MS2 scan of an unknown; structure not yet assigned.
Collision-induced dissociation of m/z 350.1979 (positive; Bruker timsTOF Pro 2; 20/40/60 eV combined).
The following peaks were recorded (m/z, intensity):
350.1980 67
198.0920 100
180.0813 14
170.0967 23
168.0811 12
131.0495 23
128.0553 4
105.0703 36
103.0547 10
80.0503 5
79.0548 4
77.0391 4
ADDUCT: [M+H]+
NEUTRAL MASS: 349.1903
PRECURSOR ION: C20H24N5O+
FRAGMENTS: 198.0920 C13H12NO+, 180.0813 C13H10N+, 170.0967 C12H12N+, 168.0811 C12H10N+, 105.0703 C8H9+, 103.0547 C8H7+, 80.0503 C5H6N+, 79.0548 C6H7+
DIAGNOSTIC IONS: 77.0391 = phenyl
FORMULA: C20H23N5O
RDBE: 12
GROUPS: amide, benzene ring
SMILES: C(c1nnc2n1CCC2)N(C)C(=O)c1cccn1CCc1ccccc1
